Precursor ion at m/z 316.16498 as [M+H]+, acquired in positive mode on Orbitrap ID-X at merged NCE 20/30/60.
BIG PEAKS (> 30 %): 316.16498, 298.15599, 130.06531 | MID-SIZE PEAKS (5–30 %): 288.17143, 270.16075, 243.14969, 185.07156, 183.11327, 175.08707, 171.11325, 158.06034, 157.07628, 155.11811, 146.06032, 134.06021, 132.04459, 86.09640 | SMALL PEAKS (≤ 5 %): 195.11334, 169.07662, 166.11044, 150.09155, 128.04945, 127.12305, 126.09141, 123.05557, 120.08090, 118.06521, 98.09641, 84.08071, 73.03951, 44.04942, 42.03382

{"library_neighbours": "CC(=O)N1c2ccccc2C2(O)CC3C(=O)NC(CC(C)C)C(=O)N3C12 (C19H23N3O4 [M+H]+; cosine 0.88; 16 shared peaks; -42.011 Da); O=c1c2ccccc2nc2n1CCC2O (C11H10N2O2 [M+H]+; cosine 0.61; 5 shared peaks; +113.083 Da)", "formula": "C17H21N3O3", "fragments": "298.15599 C17H20N3O2+; 157.07628 C10H9N2+; 130.06531 C9H8N+", "groups": "lactam; alcohol; aniline nitrogen; benzene ring; piperazine; pyrrolidine", "smiles": "CC(C)CC1NC(=O)C2CC3(O)c4ccccc4NC3N2C1=O"}
